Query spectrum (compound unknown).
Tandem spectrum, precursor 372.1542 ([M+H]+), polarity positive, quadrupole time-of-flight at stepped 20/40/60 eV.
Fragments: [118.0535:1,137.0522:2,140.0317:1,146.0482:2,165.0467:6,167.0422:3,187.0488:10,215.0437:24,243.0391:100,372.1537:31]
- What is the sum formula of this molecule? C17H20F3N3O3
- Structure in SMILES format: COCC1(C)CCN(C(=O)c2ccc3c(c2)[nH]c(=O)n3CC(F)(F)F)C1
